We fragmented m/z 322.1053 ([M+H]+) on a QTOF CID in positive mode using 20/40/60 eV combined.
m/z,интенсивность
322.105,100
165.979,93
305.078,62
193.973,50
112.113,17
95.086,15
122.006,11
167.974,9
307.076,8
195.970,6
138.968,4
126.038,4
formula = C15H19N3OS2
smiles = CC1CCCN(C(=O)c2cnc(-c3cccs3)s2)C1CN
